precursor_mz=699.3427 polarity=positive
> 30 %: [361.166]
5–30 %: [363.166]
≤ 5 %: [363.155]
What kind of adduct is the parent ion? [2M+Na]+
Identify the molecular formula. C16H26N4O2S
Instrument: Bruker timsTOF Pro 2
Energy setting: stepped 20/40/60 eV
Collision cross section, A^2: 265.2
